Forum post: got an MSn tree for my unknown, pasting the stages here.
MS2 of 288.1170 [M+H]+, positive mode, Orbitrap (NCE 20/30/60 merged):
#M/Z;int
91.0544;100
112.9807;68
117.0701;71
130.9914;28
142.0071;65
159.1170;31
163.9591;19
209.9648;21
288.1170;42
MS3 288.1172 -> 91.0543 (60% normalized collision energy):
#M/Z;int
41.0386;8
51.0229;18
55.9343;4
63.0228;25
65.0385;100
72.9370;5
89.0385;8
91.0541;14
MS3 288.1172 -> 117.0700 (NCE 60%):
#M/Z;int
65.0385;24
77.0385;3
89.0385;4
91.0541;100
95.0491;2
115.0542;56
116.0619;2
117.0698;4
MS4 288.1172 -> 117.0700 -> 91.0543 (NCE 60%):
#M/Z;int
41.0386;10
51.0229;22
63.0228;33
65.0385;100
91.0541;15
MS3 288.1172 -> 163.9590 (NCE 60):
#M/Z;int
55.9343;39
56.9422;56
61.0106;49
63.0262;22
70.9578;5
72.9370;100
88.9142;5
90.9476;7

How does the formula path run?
C15H18N3OS+ -(C8H11N3OS)-> C7H7+
C15H18N3OS+ -(C6H9N3OS)-> C9H9+ -(C2H2)-> C7H7+
1. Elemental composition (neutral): C15H17N3OS
2. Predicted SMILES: O=C(c1cnsn1)N1CCCC1CCc1ccccc1
